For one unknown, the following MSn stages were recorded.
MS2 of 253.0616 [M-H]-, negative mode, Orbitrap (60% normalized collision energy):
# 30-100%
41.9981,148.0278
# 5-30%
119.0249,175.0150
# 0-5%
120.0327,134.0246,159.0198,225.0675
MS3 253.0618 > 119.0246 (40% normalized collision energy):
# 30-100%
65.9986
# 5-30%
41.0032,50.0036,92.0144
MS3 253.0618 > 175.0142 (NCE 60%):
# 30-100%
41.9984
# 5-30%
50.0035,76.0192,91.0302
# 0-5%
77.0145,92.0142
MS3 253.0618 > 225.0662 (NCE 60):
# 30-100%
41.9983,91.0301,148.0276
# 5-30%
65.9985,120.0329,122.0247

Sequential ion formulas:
C14H9N2O3- -(C8H6O2)-> C6H3N2O-
C14H9N2O3- -(C6H6)-> C8H3N2O3-
C14H9N2O3- -(CO)-> C13H9N2O2-
- State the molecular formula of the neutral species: C14H10N2O3
- Please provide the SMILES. O=C(Nc1ccc2oc(=O)[nH]c2c1)c1ccccc1
